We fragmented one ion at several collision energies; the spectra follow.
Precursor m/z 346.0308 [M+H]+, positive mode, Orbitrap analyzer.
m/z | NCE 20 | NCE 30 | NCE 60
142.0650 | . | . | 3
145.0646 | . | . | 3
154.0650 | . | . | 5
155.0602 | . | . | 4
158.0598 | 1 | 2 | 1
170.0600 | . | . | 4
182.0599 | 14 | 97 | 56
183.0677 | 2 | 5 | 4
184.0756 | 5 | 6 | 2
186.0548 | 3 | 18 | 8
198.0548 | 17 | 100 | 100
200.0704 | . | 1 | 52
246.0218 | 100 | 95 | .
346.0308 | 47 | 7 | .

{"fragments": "246.0218 C12H8NO3S+; 182.0599 C12H8NO+", "formula": "C15H11N3O3S2", "smiles": "CN1C(=O)c2cccc3c(S(=O)(=O)Nc4nccs4)ccc1c23", "name": "1-methyl-2-oxo-N-(1,3-thiazol-2-yl)-1,2-dihydrobenzo[cd]indole-6-sulfonamide"}
